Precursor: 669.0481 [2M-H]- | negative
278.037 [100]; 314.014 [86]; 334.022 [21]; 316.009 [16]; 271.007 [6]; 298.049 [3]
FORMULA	C15H8ClF2N3O2
FRAGMENTS	314.014 C15H6ClFN3O2-
SMILES	O=C(Nc1cc2c(=O)[nH]cnc2cc1F)c1ccc(F)c(Cl)c1
INSTRUMENT	Bruker timsTOF Pro 2
COLLISION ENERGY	60 eV
CCS	227.0
